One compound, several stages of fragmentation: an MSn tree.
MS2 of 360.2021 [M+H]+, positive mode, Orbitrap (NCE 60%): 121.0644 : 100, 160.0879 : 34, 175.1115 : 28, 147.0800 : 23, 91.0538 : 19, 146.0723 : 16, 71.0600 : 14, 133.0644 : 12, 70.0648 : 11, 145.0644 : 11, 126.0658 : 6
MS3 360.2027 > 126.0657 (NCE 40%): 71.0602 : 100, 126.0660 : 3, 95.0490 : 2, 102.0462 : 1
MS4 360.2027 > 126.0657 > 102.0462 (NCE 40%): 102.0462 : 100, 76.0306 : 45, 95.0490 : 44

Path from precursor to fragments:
C18H26N5O3+ -(C13H18N2O2)-> C5H8N3O+
Molecular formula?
C18H25N5O3
Give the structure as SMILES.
N1(C(=O)NCc2nc(N(C)C)no2)CCC(c2cccc(OC)c2)CC1
